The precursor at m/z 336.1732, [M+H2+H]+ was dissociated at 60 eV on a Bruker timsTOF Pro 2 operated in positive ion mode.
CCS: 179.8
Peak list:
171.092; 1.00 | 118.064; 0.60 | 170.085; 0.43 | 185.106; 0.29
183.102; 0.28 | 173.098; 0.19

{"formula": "C17H23N3O2S", "groups": "sulfonamide; benzene ring; piperidine; imidazole", "smiles": "CCCS(=O)(=O)N1CCCC(c2nc(-c3ccccc3)c[nH]2)C1"}
